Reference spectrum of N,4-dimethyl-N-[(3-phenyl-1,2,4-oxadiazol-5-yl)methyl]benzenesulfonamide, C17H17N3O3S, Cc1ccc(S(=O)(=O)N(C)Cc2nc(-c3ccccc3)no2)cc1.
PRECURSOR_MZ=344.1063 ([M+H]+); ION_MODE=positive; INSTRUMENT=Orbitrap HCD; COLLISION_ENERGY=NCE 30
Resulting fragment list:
INTENSE [30-100%] | 155.0160 / 198.0583
MODERATE [5-30%] | 88.0755 / 109.0647 / 119.0602 / 160.0868 / 188.0818 / 189.0895
FAINT [0-5%] | 91.0546 / 106.0860 / 111.0424
